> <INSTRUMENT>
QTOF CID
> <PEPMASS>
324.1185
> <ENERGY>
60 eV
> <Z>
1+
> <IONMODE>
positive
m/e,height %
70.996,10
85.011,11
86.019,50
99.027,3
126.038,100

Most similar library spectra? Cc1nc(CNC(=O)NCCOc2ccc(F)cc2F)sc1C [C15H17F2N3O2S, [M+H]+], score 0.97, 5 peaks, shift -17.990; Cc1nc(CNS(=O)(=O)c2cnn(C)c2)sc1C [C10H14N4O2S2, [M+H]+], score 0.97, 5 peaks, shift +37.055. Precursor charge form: [M+H]+. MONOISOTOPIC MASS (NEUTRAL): 323.1104. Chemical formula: C15H18FN3O2S. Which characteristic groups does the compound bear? urea; benzene ring; thiazole; aryl fluoride. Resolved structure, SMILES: Cc1nc(CNC(=O)NCCOc2cccc(F)c2)sc1C.
